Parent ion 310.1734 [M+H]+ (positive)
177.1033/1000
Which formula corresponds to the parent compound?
C16H21F2N3O
Fragment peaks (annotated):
177.1033 C10H13N2O+
Notes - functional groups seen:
amide, piperidine, pyrrolidine, pyrazole
Candidate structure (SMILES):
O=C(c1cc(C2CCCCC2)n[nH]1)N1CC2CC2(C(F)F)C1
What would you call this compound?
3-(3-cyclohexyl-1H-pyrazole-5-carbonyl)-1-(difluoromethyl)-3-azabicyclo[3.1.0]hexane
Instrument:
Bruker timsTOF Pro 2
Which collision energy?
40 eV
CCS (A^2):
175.6
